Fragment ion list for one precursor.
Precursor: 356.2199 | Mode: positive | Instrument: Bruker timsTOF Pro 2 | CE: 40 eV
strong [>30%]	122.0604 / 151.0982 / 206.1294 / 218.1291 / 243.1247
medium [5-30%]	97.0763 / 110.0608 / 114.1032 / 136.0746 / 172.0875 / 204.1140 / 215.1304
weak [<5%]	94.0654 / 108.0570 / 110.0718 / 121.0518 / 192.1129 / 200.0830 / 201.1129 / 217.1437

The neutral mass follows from [M+H]+ as 356.2199 - 1.0073 = 355.2126 Da.
34 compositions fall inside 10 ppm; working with C18H25N7O (+1.6 ppm; RDBE 10).
Taking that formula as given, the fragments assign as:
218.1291 C12H16N3O+, loss of C6H10N4
215.1304 C12H15N4+, loss of C6H11N3O
206.1294 C11H16N3O+, loss of C7H10N4
204.1140 C11H14N3O+, loss of C7H12N4
172.0875 C10H10N3+, loss of C8H16N4O
151.0982 C7H11N4+, loss of C11H15N3O
110.0718 C5H8N3+, loss of C13H18N4O
Confirmed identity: 6-{1-[3-(ethylamino)pyrazin-2-yl]pyrrolidin-3-yl}-2-(pyrrolidin-1-yl)pyrimidin-4-ol, C18H25N7O, CCNc1nccnc1N1CCC(c2cc(O)nc(N3CCCC3)n2)C1
